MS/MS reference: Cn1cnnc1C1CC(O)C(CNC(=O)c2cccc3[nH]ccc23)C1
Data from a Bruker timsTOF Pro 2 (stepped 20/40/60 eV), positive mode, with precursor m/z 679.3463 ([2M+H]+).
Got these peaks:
Dominant, over 30%: m/z 340.1782
Intermediate, 5 to 30%: m/z 144.0451,322.1675
Minor, up to 5%: m/z 162.1031,179.1291,180.1141
